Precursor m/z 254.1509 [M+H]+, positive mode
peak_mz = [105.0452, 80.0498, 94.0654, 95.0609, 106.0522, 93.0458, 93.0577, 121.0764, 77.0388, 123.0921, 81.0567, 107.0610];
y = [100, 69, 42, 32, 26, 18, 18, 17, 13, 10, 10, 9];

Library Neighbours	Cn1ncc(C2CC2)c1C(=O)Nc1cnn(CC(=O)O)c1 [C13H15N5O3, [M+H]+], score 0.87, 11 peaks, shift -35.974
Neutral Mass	253.1426
Formula	C12H19N3O3
Smiles	CC1Cc2c(nn(C)c2C(=O)NCCO)C(C)O1
Name	rac-(5R,7S)-N-(2-hydroxyethyl)-2,5,7-trimethyl-2H,4H,5H,7H-pyrano[3,4-c]pyrazole-3-carboxamide
Instrument	Bruker timsTOF Pro 2
Collision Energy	60 eV
Ccs	160.1
